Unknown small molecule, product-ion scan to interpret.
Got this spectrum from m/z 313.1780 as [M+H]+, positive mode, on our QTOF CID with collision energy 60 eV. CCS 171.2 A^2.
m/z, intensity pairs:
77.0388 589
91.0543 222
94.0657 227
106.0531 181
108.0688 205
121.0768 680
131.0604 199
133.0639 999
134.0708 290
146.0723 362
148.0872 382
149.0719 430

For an [M+H]+ ion, the uncharged species has mass 313.1780 - 1.0073 = 312.1707 Da.
Entry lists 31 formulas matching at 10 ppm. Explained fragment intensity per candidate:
C13H21FN6O2 -0.9 ppm, 100%
C14H25N4O2P -2.5 ppm, 100%
C16H20N6O +2.8 ppm, 100%
C13H24N6OS -8.0 ppm, 100%
Tied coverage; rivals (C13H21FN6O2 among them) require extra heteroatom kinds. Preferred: C16H20N6O, +2.8 ppm, RDBE 10.
MS2 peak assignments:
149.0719 C8H9N2O+, loss of C8H12N4
148.0872 C8H10N3+, loss of C8H11N3O
146.0723 C8H8N3+, loss of C8H13N3O
131.0604 C8H7N2+, loss of C8H14N4O
121.0768 C7H9N2+, loss of C9H12N4O
108.0688 C6H8N2+, loss of C10H13N4O
106.0531 C6H6N2+, loss of C10H15N4O
Substructures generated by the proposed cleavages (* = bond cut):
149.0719 *C(=O)c1cc(C)nnc1CC
146.0723 *c1ccc(C2CCCN2*)nn1
121.0768 *c1cc(C)nnc1CC
Best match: CCc1nnc(C)cc1C(=O)N1CCCC1c1ccc(N)nn1 [C16H20N6O]
